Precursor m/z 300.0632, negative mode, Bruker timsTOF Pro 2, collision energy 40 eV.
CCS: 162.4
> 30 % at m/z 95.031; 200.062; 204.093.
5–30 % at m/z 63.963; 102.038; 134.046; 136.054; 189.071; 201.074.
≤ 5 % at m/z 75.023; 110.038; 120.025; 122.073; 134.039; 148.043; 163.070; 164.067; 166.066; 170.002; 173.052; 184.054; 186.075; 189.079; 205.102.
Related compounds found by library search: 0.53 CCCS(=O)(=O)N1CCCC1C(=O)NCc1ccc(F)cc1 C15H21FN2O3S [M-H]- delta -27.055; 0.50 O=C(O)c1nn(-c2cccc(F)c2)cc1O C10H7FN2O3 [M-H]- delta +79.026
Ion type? [M-H]-
Neutral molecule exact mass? 301.0697
Formulas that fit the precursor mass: C12H13F2N3O2S (+2.7 ppm), C11H15ClF3NO3 (+4.1 ppm), C14H11F4NO2 (-7.0 ppm); 45 CHNOPSFCl formulas within 10 ppm
State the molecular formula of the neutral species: C12H13F2N3O2S
Write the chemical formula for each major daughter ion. 75.023 C6H3-, 63.963 O2S-
Write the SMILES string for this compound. Cc1n[nH]c(C)c1NS(=O)(=O)Cc1c(F)cccc1F
